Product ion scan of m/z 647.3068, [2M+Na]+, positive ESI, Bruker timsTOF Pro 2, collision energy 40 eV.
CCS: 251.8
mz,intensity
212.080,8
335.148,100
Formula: C17H20N4O2
Smiles: Cc1ccc(C)c(-n2cnc(=O)n2C2CCN(C3CC3)C2=O)c1
